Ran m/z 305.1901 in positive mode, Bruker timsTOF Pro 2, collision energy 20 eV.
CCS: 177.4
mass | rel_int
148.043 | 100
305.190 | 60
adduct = [M+H]+
formula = C14H28N2O3S
fragments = 148.043 C5H10NO2S+
smiles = CC(C)CN(CC(C)C)C(=O)CN1CCS(=O)(=O)CC1
name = 2-(1,1-dioxo-1lambda6-thiomorpholin-4-yl)-N,N-bis(2-methylpropyl)acetamide
